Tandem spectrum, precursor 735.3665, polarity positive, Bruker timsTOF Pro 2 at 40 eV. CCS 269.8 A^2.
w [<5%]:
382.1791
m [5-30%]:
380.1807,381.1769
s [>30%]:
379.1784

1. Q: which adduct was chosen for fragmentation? [2M+Na]+
2. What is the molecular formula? C16H28N4O3S
